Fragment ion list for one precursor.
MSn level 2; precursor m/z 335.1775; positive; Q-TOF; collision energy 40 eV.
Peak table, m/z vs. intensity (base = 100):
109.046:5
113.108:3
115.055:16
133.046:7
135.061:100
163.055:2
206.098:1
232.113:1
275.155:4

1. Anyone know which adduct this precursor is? [M+H]+
2. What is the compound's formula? C18H23FN2O3
3. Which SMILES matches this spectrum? CC(CC(=O)O)N1CCN(C(=O)C2(c3cccc(F)c3)CC2)CC1
